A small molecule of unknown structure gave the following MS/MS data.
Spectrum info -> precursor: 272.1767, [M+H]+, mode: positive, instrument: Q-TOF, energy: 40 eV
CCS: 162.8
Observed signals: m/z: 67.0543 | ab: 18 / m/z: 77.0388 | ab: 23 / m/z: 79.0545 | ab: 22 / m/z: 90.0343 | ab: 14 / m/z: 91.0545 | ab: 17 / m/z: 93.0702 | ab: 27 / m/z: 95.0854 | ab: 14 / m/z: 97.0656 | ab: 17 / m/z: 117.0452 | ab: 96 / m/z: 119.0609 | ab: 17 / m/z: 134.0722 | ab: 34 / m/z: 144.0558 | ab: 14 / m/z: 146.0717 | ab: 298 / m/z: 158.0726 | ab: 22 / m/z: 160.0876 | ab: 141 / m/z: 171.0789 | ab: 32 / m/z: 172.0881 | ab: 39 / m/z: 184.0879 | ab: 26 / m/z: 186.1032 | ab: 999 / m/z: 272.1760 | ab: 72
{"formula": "C16H21N3O", "smiles": "Cc1nc(N2CCCC2C2CCCOC2)ccc1C#N"}
